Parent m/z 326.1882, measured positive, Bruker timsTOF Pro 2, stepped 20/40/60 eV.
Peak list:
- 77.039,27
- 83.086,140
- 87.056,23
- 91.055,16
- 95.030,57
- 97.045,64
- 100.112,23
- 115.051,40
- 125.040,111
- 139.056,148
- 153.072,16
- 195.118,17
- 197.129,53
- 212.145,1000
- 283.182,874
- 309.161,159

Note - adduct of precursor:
[M+H]+
Give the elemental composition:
C16H24FN3O3
Compound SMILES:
CC(NC(N)=O)C(=O)NC(COc1ccccc1F)C(C)(C)C
